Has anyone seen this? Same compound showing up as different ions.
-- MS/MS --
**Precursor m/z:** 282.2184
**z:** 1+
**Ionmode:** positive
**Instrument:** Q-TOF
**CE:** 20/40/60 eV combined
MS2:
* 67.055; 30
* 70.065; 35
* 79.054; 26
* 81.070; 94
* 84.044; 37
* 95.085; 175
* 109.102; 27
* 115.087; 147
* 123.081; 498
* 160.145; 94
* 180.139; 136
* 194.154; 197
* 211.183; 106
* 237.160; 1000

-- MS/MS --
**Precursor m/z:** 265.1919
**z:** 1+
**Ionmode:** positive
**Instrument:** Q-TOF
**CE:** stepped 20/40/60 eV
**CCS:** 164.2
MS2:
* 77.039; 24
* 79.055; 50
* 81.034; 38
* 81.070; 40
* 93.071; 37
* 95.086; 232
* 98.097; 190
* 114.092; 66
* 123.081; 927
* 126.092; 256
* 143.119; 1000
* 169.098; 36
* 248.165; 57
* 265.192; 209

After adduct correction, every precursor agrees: 264.1846 from 282.2184 as [M+NH4]+, 264.1846 from 265.1919 as [M+H]+.
- Suggest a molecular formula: C15H24N2O2
- Assign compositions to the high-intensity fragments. from the [M+NH4]+ precursor, 237.160 C13H21N2O2+; 194.154 C12H20NO+; 123.081 C8H11O+; 115.087 C5H11N2O+; 95.085 C7H11+
- 2D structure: CC1CCC(C(N)=O)CN1C(=O)C=C1CCCCC1
